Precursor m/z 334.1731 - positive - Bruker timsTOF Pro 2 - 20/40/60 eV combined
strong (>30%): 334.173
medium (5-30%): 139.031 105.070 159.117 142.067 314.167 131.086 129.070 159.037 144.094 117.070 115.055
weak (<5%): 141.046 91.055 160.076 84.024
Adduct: [M+H]+
Formula: C18H21F2N3O
Smiles: Cc1ccc(C2CC(C)N(C(=O)c3ccnn3CC(F)F)C2)cc1
